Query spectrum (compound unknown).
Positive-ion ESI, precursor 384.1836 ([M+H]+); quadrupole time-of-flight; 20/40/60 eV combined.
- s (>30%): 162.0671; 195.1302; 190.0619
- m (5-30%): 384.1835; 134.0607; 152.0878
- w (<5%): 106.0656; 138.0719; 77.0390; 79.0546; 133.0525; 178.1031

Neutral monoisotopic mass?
383.1758
Give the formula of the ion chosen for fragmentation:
C20H23FN5O2+
Fragment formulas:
195.1302 C11H16FN2+, 190.0619 C9H8N3O2+, 152.0878 C9H11FN+, 138.0719 C8H9FN+, 106.0656 C7H8N+
Interpret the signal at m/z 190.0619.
C9H8N3O2+
Loss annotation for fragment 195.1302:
C9H7N3O2
Indicative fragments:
77.0390 = phenyl
Empirical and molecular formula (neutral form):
C20H22FN5O2
Structure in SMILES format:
Cc1[nH]c2ccnn2c(=O)c1CC(=O)N1CCN(c2ccccc2F)CC1C
Name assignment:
6-{2-[4-(2-fluorophenyl)-2-methylpiperazin-1-yl]-2-oxoethyl}-5-methyl-4H,7H-pyrazolo[1,5-a]pyrimidin-7-one
